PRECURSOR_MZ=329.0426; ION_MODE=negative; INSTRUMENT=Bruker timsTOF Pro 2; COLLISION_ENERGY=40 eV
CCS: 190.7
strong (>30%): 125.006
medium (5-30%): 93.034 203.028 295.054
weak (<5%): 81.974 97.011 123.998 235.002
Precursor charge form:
[M-H]-
Elemental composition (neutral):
C16H14N2O2S2
Putative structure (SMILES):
Cc1sc2nc(C3CSc4ccccc4O3)[nH]c(=O)c2c1C
What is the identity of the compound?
2-(2,3-dihydro-1,4-benzoxathiin-2-yl)-5,6-dimethyl-3H,4H-thieno[2,3-d]pyrimidin-4-one
